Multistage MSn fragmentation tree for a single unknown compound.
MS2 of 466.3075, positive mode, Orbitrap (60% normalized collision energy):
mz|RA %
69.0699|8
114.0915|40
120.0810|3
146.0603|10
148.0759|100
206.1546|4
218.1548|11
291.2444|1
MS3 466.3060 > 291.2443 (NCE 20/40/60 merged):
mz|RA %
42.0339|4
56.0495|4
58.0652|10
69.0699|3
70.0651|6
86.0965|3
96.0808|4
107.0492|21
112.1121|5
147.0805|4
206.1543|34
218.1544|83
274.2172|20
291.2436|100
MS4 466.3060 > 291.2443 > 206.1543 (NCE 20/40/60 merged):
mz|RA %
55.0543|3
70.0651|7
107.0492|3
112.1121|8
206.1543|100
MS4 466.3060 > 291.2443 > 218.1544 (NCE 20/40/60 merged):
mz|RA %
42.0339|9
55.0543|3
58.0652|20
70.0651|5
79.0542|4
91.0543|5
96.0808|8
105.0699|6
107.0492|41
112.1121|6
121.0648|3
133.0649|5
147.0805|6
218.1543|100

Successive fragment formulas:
C28H40N3O3+ -(C10H9NO2)-> C18H31N2O+ -(C5H11N)-> C13H20NO+
C28H40N3O3+ -(C10H9NO2)-> C18H31N2O+ -(C4H11N)-> C14H20NO+
Adduct: [M+H]+
Formula: C28H39N3O3
Name: JDTic
Smiles: CC(C)C(CN1CCC(C)(c2cccc(O)c2)C(C)C1)NC(=O)C1Cc2ccc(O)cc2CN1
